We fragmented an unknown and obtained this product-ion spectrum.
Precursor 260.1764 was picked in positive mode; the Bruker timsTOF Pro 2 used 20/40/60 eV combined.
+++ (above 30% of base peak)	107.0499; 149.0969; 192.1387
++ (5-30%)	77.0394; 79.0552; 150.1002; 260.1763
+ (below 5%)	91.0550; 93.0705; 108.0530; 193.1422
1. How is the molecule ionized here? [M+H]+
2. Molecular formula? C15H21N3O
3. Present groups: secondary amine, benzene ring, imidazole
4. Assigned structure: CCCOc1cccc(CNCCn2ccnc2)c1
5. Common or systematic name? [2-(1H-imidazol-1-yl)ethyl][(3-propoxyphenyl)methyl]amine
